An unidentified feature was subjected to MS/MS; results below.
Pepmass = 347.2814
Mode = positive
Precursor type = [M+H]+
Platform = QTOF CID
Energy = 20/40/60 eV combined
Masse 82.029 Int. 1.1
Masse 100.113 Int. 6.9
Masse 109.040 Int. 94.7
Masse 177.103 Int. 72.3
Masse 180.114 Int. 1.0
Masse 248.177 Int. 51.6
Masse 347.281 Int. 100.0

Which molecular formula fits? C20H34N4O
Structure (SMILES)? Cc1c(C(=O)NCC(C)(C)N2CCCC(C)C2)cnn1C1CCCC1
